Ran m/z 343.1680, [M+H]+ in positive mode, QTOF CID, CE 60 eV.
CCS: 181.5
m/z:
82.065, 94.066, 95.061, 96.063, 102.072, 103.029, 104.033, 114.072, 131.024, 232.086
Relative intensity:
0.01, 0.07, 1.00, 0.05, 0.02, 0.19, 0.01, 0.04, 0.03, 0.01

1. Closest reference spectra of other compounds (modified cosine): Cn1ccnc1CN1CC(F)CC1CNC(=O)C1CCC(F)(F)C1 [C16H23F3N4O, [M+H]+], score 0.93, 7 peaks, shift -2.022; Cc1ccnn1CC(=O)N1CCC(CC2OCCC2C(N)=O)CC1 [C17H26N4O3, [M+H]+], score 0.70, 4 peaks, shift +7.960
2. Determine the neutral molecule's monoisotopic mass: 342.1604
3. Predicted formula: C17H19FN6O
4. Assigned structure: Cn1ccnc1CN1CC(F)CC1CNC(=O)c1ccc(C#N)cn1
